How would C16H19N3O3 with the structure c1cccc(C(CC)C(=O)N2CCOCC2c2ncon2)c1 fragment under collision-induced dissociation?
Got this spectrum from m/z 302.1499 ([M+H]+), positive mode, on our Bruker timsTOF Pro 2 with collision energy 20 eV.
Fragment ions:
strong (>30%): 91.054 [C7H7+] 119.086 [C9H11+] 156.077 [C6H10N3O2+]
medium (5-30%): 86.060 [C4H8NO+]
weak (<5%): 302.150 [C16H20N3O3+]
